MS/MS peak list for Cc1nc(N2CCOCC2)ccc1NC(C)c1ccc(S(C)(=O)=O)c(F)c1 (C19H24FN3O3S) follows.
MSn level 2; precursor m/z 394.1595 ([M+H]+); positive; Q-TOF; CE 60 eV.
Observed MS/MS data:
79.0424	5
105.0453	10
106.0532	17
107.0610	13
108.0689	16
119.0613	9
121.0768	10
122.0783	8
134.0718	13
135.0802	96
139.0561	4
146.0718	10
147.0813	19
148.0874	100
149.0950	23
162.1031	16
163.1108	5
166.1104	11
192.1138	21
193.1214	59
CCS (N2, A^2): 189.3
